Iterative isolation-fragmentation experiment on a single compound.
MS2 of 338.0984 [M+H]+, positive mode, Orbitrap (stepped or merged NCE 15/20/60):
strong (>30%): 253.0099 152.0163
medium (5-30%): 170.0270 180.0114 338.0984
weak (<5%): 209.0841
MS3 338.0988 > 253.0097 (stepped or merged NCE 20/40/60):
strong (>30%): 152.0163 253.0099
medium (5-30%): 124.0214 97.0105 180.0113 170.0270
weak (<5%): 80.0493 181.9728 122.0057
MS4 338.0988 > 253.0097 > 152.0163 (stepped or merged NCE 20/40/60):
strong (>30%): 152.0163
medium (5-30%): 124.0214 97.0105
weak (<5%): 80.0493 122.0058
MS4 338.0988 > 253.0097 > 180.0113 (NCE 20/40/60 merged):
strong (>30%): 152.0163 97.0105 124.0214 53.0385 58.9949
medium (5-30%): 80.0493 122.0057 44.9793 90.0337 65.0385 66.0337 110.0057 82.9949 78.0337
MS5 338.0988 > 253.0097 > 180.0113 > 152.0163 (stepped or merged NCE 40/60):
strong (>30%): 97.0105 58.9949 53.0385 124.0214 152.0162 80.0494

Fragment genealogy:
C15H20N3O2S2+ -(C5H11N)-> C10H9N2O2S2+
Q: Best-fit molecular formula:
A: C15H19N3O2S2
Q: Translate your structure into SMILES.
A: Cc1cc2c(=O)n(C)c(SCC(=O)NC3CCCC3)nc2s1
